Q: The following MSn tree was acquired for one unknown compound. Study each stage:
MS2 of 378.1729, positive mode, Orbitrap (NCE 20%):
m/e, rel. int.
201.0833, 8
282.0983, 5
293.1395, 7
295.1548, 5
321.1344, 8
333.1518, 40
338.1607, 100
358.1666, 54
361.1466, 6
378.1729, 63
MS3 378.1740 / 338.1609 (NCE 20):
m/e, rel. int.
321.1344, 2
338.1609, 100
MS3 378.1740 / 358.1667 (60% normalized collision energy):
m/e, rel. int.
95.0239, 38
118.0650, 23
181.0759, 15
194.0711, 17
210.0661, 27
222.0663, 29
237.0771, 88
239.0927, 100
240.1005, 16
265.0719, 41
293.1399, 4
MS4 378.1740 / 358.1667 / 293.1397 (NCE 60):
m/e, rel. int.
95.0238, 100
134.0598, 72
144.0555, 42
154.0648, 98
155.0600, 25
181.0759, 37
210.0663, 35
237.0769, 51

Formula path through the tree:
C18H22F2N5O2+, minus F2H2 gives C18H20N5O2+
C18H22F2N5O2+, minus FH gives C18H21FN5O2+, minus CH4FNO gives C17H17N4O+
{"adduct": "[M+H]+", "formula": "C18H21F2N5O2", "smiles": "CC(C)Cn1ncc(C(=O)Nc2ccc3c(c2)CCN3C(N)=O)c1C(F)F"}
